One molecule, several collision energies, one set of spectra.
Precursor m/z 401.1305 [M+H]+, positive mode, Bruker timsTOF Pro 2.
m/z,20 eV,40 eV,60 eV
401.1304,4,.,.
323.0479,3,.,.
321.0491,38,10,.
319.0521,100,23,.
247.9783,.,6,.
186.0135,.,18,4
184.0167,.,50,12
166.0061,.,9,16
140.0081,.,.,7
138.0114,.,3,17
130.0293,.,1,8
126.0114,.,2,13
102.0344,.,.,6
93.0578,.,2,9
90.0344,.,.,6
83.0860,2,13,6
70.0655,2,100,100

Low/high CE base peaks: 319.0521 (C12H16ClN2O4S+) / 70.0655 (C4H8N+).
Q: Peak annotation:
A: 319.0521 C12H16ClN2O4S+, 184.0167 C8H7ClNO2+, 166.0061 C8H5ClNO+, 138.0114 C7H5ClN+, 126.0114 C6H5ClN+, 83.0860 C6H11+, 70.0655 C4H8N+
Q: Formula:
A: C18H25ClN2O4S
Q: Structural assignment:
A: O=C(COC1CCCCC1)Nc1ccc(Cl)c(S(=O)(=O)N2CCCC2)c1
